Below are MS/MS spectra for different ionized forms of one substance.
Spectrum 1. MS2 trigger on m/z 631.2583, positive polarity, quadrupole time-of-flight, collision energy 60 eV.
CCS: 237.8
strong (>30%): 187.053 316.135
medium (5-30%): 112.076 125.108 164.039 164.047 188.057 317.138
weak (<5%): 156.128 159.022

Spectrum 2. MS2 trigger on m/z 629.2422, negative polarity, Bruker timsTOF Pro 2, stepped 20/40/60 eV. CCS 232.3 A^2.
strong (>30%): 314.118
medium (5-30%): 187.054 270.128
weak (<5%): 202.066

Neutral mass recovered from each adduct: 315.1255 from 631.2583 as [2M+H]+; 315.1247 from 629.2422 as [2M-H]-.
Formula: C13H21N3O4S
Fragments: from the [2M-H]- precursor, 314.118 C13H20N3O4S-, 270.128 C12H20N3O2S-, 202.066 C7H12N3O2S-, 187.054 C7H11N2O2S-
Smiles: CCn1nc(C)c(S(=O)(=O)N2CCC(C(=O)O)CC2)c1C
